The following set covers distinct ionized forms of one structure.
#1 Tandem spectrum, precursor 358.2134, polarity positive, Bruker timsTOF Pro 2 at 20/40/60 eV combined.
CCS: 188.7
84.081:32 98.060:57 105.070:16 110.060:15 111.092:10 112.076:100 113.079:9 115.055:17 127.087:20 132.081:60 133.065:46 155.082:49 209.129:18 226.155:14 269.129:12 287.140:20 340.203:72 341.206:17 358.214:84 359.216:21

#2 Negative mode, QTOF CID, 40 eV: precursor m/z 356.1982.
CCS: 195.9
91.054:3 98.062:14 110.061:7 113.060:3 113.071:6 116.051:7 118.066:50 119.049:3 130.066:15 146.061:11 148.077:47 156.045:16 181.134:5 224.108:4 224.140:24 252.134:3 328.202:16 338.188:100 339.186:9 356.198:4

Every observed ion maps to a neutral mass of 357.2061 from 358.2134 as [M+H]+, 357.2055 from 356.1982 as [M-H]-.
Question: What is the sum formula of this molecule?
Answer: C20H27N3O3
Question: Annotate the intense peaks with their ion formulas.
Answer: from the [M+H]+ precursor, 340.203 C20H26N3O2+; 155.082 C7H11N2O2+; 132.081 C9H10N+; 112.076 C6H10NO+; 98.060 C5H8NO+
Question: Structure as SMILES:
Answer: O=C(NC1c2ccccc2CC1O)C1CCN(C(=O)N2CCCC2)CC1
